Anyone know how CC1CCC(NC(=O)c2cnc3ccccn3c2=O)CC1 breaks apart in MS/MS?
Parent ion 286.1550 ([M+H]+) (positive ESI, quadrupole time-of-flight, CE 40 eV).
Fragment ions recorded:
78.035   52
105.046   76
112.113   7
119.061   6
147.056   27
172.051   4
173.035   100
175.051   6
